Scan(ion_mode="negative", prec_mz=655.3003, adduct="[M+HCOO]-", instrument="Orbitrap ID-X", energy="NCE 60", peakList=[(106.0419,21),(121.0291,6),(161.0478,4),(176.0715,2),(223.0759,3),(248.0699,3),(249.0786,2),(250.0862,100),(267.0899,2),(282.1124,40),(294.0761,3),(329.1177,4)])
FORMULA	C37H42N2O6
SMILES	COc1cc2c(cc1OC)C(Cc1ccc(O)c(Oc3cc4c(cc3OC)CCN(C)C4Cc3ccc(O)cc3)c1)N(C)CC2
NAME	Liensinine
REPORTED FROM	Nelumbo nucifera
